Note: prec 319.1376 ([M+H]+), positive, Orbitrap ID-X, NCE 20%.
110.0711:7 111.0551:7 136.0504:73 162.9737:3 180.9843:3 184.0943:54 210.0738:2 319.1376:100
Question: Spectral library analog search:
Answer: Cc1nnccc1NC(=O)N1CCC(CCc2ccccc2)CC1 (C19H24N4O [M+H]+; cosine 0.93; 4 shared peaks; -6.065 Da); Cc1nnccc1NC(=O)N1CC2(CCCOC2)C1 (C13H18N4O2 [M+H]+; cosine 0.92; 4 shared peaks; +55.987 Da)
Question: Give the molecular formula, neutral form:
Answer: C13H17F3N4O2
Question: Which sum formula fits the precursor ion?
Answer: C13H18F3N4O2+
Question: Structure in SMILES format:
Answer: Cc1nccc(NC(=O)N2CCCC(O)(C(F)(F)F)CC2)n1
